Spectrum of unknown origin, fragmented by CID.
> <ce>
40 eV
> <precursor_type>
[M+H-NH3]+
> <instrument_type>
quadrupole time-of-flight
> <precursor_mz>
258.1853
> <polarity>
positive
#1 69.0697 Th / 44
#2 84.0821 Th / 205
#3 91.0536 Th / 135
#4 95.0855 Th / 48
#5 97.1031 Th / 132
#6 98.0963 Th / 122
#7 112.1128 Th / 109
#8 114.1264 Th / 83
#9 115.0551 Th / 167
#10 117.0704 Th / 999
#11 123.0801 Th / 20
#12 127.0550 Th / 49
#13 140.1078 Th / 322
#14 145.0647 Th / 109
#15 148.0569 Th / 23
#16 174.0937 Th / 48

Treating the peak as [M+H-NH3]+ leaves a neutral of 258.1853 + 16.0193 = 274.2046 Da.
Only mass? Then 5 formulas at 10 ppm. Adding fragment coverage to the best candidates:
C17H26N2O +0.2 ppm, 86%
C14H27FN2O2 -4.0 ppm, 35%
C10H23FN8 +5.8 ppm, 30%
Chosen: C17H26N2O. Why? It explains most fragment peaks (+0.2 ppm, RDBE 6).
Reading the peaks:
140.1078 C8H14NO+, loss of C9H10
117.0704 C9H9+, loss of C8H15NO
115.0551 C9H7+, loss of C8H17NO
98.0963 C6H12N+, loss of C11H12O
97.1031 C7H13+, loss of C10H11NO
91.0536 C7H7+, loss of C10H17NO; benzyl/tropylium
84.0821 C5H10N+, loss of C12H14O; tetrahydropyridinium (piperidine type)
Parts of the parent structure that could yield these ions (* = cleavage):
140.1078 *C(=O)N1CCCC(C)C1C
117.0704 *CCC(*)c1ccccc1
115.0551 *CCC(*)c1ccccc1
97.1031 *CCCC(C)C(*)C
Correct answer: CC1CCCN(C(=O)CCC(N)c2ccccc2)C1C with formula C17H26N2O
